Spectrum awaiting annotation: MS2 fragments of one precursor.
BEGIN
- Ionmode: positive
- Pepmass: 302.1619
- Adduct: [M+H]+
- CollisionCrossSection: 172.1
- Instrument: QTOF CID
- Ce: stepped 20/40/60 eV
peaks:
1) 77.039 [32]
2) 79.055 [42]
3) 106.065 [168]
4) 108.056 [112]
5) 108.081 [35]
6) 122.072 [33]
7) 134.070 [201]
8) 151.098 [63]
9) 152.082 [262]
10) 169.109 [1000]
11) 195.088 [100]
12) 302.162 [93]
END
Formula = C15H19N5O2
Smiles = O=C(NCC1CCC(c2ncn[nH]2)O1)c1[nH]ccc1C1CC1
